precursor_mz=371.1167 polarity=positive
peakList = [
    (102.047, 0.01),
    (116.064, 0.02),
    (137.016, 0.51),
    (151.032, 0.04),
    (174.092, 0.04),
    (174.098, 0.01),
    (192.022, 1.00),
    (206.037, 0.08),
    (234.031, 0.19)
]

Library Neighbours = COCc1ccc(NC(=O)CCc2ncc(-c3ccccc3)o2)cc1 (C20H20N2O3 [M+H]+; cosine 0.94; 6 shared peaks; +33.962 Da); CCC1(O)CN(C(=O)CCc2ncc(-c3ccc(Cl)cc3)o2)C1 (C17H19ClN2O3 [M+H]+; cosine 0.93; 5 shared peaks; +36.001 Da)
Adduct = [M+H]+
Formula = C20H19ClN2O3
Precursor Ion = C20H20ClN2O3+
Fragments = 234.031 C12H9ClNO2+; 206.037 C11H9ClNO+; 192.022 C10H7ClNO+; 174.092 C11H12NO+
Smiles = COCc1ccc(NC(=O)CCc2ncc(-c3ccc(Cl)cc3)o2)cc1
Instrument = Bruker timsTOF Pro 2
Collision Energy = 40 eV
Ccs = 198.5
